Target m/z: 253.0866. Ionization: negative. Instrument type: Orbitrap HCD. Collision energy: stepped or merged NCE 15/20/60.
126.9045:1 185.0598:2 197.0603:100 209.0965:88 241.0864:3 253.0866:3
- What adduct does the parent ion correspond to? [M-H]-
- State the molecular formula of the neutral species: C16H14O3
- Identify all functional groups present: carboxylic acid; ketone; benzene ring
- Tentative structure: CC(C(=O)O)c1cccc(C(=O)c2ccccc2)c1
